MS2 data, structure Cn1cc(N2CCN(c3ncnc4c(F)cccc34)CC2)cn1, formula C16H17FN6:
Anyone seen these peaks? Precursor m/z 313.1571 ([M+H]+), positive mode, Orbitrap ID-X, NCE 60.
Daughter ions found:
44.050(3), 56.050(4), 95.060(6), 108.056(9), 110.071(7), 116.050(9), 129.045(4), 146.040(3), 149.051(40), 163.067(100), 176.062(3), 190.078(34)
